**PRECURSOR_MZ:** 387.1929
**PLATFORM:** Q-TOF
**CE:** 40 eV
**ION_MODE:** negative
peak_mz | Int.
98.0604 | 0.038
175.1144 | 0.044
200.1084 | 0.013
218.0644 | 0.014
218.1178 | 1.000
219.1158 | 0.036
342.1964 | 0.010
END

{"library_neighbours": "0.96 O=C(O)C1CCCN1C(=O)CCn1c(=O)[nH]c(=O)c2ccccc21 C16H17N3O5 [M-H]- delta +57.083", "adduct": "[M+HCOO]-", "candidate_formulas": "C20H26N2O3 (+1.0 ppm), C17H33ClF2S (-3.7 ppm), C14H31ClN2O5 (+7.4 ppm); 38 CHNOPSFCl formulas within 10 ppm", "formula": "C20H26N2O3", "fragments": "219.1158 C12H15N2O2-, 218.1178 C13H16NO2-, 175.1144 C12H15O-, 98.0604 C5H8NO-", "groups": "amide; benzene ring", "smiles": "CCc1onc(C)c1CNC(=O)C1CCCOC1c1ccc(C)cc1"}
